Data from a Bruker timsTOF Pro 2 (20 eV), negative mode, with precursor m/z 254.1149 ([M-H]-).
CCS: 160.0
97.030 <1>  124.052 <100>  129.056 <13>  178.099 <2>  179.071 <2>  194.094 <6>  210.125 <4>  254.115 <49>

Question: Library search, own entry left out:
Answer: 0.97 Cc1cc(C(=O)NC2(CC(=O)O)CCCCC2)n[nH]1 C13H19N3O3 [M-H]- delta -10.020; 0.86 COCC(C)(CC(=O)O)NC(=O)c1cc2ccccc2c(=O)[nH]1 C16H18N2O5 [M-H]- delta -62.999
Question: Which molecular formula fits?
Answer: C11H17N3O4
Question: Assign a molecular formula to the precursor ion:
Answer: C11H16N3O4-
Question: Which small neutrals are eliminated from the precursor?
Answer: C2H4O2 (acetic acid) to 194.094
Question: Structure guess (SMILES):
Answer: COCC(C)(CC(=O)O)NC(=O)c1cc(C)[nH]n1
